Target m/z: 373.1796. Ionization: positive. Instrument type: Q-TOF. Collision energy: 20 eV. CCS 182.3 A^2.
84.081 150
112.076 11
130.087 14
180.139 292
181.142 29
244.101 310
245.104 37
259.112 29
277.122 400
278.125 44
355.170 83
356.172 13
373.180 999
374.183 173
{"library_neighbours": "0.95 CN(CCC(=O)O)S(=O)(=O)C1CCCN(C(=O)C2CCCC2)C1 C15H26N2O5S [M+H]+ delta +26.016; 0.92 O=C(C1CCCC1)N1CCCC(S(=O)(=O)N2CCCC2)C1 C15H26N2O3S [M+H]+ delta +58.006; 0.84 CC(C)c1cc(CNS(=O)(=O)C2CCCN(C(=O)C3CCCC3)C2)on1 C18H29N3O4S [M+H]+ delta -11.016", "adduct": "[M+H]+", "formula": "C17H28N2O5S", "precursor_ion": "C17H29N2O5S+", "fragments": "355.170 C17H27N2O4S+, 277.122 C11H21N2O4S+, 244.101 C11H18NO3S+, 180.139 C11H18NO+, 84.081 C5H10N+", "groups": "carboxylic acid; amide; sulfonamide; piperidine", "name": "1-[(1-cyclopentanecarbonylpiperidin-3-yl)sulfonyl]piperidine-3-carboxylic acid", "smiles": "C1CCCC1C(=O)N1CCCC(S(=O)(=O)N2CCCC(C(=O)O)C2)C1"}
